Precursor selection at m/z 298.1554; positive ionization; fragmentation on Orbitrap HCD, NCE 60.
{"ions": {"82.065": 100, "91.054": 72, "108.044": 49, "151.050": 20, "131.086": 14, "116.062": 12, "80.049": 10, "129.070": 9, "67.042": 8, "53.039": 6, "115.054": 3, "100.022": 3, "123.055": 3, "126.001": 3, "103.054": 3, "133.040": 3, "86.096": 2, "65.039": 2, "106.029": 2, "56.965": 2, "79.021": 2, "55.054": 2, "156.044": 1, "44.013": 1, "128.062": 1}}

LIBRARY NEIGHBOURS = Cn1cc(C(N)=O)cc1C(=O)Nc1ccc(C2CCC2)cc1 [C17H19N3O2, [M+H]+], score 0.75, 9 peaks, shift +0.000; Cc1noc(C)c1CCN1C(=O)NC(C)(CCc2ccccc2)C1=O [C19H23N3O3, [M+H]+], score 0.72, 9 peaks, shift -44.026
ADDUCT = [M+H]+
CANDIDATE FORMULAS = C8H21FN7O2P (+1.0 ppm), C17H19N3O2 (+1.3 ppm), C14H20FN3O3 (-2.5 ppm), C14H23ClF3N (+3.4 ppm), C16H24ClNO2 (-4.8 ppm); 12 CHNOPSFCl formulas within 5 ppm
FORMULA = C17H19N3O2
SMILES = Cn1cc(C(N)=O)cc1C(=O)NCC1CC1c1ccccc1
